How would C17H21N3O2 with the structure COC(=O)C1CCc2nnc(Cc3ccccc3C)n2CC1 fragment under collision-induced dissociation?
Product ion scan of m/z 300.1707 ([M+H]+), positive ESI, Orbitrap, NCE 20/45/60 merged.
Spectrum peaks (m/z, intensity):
Dominant:
300.1705
Intermediate:
80.0495, 94.0652, 105.0699, 133.0636, 148.0870, 166.0977, 240.1498
Minor:
59.0492, 67.0542, 79.0542, 95.0492, 107.0604
